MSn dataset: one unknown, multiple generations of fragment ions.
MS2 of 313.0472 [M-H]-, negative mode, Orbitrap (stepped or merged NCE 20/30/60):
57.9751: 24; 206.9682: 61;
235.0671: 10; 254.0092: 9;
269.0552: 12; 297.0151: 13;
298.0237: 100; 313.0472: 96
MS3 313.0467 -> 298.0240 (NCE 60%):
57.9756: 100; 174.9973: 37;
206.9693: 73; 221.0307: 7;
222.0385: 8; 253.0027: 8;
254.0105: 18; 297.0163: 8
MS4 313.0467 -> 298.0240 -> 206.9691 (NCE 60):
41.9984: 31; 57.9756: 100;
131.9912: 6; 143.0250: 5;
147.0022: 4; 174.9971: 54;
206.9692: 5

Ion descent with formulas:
C16H13N2OS2- -(CH3)-> C15H10N2OS2- -(C7H7)-> C8H3N2OS2-
Question: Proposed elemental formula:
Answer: C16H14N2OS2
Question: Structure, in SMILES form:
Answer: CSc1nc2ccc(NC(=O)c3ccccc3C)cc2s1
